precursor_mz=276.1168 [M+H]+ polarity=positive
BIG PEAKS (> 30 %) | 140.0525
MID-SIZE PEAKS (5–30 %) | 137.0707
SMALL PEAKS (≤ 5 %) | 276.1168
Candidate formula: C14H17N3OS
What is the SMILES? CC(C)(NC(=O)c1cccc(C)n1)c1nc(C)cs1
Instrument: Orbitrap ID-X
Collision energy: NCE 20%
